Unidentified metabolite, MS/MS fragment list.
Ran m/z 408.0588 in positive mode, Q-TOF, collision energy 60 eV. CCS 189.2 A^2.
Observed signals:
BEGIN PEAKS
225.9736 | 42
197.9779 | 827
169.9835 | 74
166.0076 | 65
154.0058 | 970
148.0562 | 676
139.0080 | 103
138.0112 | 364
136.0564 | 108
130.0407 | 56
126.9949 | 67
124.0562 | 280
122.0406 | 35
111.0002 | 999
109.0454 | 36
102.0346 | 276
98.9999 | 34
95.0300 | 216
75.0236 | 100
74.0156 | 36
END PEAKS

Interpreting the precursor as [M+H]+ gives M = 408.0588 - 1.0073, i.e. 407.0515 Da.
Accurate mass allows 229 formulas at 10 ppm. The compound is C18H15ClFN3O3S (+2.1 ppm, 12 rings plus double bonds).
Interpretation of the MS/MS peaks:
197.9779 C8H5ClNOS+, loss of C10H11FN2O2
154.0058 C7H5ClNO+, loss of C11H11FN2O2S
148.0562 C9H7FN+, loss of C9H9ClN2O3S
124.0562 C7H7FN+, loss of C11H9ClN2O3S
95.0300 C6H4F+, loss of C12H12ClN3O3S
Matched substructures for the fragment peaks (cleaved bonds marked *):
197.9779 *CSc1nc2cc(Cl)ccc2o1
154.0058 *c1nc2cc(Cl)ccc2o1
124.0562 *CN(*)c1ccc(F)cc1
95.0300 *c1ccc(F)cc1
Taken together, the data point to NC(=O)CCN(C(=O)CSc1nc2cc(Cl)ccc2o1)c1ccc(F)cc1 (C18H15ClFN3O3S).
